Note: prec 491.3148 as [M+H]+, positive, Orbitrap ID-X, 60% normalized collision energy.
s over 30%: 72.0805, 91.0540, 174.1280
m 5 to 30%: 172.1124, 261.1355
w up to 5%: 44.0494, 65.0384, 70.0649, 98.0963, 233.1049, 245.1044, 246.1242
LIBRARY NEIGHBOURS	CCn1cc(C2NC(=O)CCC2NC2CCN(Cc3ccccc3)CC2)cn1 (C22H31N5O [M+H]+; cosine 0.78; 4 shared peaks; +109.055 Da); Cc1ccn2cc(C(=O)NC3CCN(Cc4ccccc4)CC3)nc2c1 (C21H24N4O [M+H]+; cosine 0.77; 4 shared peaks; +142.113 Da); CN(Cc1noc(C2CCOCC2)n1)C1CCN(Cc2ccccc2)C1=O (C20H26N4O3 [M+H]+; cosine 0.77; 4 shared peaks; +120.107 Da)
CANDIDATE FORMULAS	C22H40F2N6O4 (-0.8 ppm), C27H51ClOS2 (+1.1 ppm), C28H38N6O2 (+3.9 ppm), C20H45F3N6S2 (-4.9 ppm); 55 CHNOPSFCl formulas within 5 ppm
FORMULA	C28H38N6O2
PRECURSOR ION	C28H39N6O2+
FRAGMENTS	174.1280 C12H16N+; 91.0540 C7H7+; 72.0805 C4H10N+
CLASS	Benzylpiperidines
SMILES	COc1cc2nc(N3CCCN(C)CC3)nc(NC3CCN(Cc4ccccc4)CC3)c2cc1OC
